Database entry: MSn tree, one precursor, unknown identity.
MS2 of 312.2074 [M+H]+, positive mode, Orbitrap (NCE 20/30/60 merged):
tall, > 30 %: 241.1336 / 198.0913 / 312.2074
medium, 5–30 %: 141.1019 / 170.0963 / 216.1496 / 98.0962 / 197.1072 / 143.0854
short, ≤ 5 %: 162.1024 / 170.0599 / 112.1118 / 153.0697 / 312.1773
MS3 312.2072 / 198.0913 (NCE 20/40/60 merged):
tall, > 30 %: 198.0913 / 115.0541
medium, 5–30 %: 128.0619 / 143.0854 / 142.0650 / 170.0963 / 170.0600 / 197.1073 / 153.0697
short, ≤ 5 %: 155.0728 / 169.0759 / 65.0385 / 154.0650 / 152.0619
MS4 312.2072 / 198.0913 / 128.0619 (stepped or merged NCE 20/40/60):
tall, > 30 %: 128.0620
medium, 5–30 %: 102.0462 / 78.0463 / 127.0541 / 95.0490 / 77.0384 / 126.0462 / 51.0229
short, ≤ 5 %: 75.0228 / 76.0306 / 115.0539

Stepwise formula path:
C19H26N3O+, minus C6H14N2 gives C13H12NO+
1. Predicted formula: C19H25N3O
2. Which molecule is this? 1-ETHYL-4-PHENYL-N-[2-(PYRROLIDIN-1-YL)ETHYL]-1H-PYRROLE-2-CARBOXAMIDE
3. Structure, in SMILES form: CCn1cc(-c2ccccc2)cc1C(=O)NCCN1CCCC1
